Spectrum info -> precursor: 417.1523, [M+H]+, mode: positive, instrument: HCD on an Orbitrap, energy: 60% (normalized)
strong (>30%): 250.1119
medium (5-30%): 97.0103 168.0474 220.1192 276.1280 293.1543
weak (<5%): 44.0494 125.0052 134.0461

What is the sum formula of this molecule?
C19H24N6OS2
Determine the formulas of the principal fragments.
276.1280 C13H18N5S+; 250.1119 C11H16N5S+; 97.0103 C5H5S+
Q: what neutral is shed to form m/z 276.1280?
C6H7NOS
Proposed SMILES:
CSc1nc(N2CCCCC2)c2cnn(CCNC(=O)Cc3cccs3)c2n1
